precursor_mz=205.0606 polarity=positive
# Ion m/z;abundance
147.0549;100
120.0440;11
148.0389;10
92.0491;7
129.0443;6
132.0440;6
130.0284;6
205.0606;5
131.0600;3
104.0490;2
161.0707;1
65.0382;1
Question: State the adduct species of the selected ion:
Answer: [M+H]+
Question: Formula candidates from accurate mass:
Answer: C8H10F2N2S (+0.2 ppm), C10H8N2O3 (-0.8 ppm), C7H12ClF3O (+2.2 ppm), C6H12F3O2P (+3.1 ppm), C5H9ClN6O (+3.4 ppm)
Question: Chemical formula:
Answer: C10H8N2O3
Question: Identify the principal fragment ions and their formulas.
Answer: 147.0549 C8H7N2O+; 130.0284 C8H4NO+; 129.0443 C8H5N2+
Question: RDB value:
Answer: 8
Question: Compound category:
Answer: Organoheterocyclic compounds / Diazanaphthalenes
Question: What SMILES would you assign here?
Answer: n1cn(CC(=O)O)c(=O)c2ccccc12
Question: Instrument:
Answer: Orbitrap ID-X
Question: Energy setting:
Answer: NCE 45%
